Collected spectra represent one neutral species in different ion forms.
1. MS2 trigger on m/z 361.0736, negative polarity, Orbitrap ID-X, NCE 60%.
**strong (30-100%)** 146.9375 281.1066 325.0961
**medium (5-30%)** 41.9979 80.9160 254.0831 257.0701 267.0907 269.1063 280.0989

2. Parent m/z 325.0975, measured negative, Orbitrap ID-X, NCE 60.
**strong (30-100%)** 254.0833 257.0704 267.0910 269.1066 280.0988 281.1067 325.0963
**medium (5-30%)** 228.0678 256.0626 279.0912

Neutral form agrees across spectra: 326.1042 from 361.0736 as [M+Cl]-; 326.1048 from 325.0975 as [M-H]-.
formula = C21H14N2O2
fragments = from the [M+Cl]- precursor, 325.0961 C21H13N2O2-; 281.1066 C20H13N2-; 280.0989 C20H12N2-
smiles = c1(O)cccc(O)c1-c1ccc(-c2ccc3[nH]cc(C#N)c3c2)cc1
